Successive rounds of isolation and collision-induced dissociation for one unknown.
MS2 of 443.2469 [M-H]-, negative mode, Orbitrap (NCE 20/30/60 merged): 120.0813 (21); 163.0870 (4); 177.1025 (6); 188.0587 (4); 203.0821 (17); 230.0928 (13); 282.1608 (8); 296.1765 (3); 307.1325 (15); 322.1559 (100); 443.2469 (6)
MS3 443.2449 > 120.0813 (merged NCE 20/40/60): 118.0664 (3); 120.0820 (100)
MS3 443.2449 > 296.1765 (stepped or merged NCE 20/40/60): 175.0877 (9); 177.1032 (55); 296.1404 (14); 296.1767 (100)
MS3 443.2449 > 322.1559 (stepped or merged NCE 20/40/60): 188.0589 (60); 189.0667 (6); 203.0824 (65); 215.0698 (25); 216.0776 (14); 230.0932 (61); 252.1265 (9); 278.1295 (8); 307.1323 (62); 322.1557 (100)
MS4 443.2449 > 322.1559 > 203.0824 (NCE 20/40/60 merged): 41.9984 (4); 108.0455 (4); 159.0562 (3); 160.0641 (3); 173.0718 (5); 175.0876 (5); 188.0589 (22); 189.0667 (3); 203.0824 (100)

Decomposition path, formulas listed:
C27H31N4O2- -(C19H21N3O2)-> C8H10N-
C27H31N4O2- -(C9H9NO)-> C18H22N3O-
C27H31N4O2- -(C8H11N)-> C19H20N3O2- -(C8H9N)-> C11H11N2O2-
Formula: C27H32N4O2
Smiles: n1c2c(c(=O)n(CC(=O)Nc3ccc(C)c(C)c3)c1C(C)C)CN(Cc1ccccc1)CC2
